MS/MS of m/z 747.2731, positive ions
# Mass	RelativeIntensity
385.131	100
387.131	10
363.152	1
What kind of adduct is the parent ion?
[2M+Na]+
Proposed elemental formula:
C17H22N4O3S
MS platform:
Bruker timsTOF Pro 2
Collision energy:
20 eV
CCS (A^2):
265.0
